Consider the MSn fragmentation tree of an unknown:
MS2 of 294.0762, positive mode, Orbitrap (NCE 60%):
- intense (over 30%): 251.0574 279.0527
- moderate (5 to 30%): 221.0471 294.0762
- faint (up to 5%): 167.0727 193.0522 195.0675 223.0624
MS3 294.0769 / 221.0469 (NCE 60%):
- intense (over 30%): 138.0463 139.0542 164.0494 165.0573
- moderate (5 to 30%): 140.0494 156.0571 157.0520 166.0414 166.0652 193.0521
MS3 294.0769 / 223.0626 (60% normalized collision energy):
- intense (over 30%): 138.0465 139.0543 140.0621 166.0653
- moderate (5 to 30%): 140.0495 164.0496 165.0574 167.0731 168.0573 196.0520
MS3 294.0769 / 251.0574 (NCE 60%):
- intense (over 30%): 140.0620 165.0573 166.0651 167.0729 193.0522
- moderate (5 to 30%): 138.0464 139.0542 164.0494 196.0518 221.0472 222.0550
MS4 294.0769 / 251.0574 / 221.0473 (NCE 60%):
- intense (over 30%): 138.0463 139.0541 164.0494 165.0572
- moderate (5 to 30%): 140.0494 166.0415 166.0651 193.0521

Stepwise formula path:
C17H12NO4+, minus C3H5O2 gives C14H7NO2+
C17H12NO4+, minus C3H3O2 gives C14H9NO2+
C17H12NO4+, minus C2H3O gives C15H9NO3+, minus CH2O gives C14H7NO2+
Question: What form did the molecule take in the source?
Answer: [M+H]+
Question: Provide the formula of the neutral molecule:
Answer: C17H11NO4
Question: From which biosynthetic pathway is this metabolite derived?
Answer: Alkaloids / Tyrosine alkaloids
Question: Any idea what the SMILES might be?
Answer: COc1cccc2c1cc1c3c(cc4c(c32)OCO4)C(=O)N1
Question: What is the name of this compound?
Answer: Aristololactam
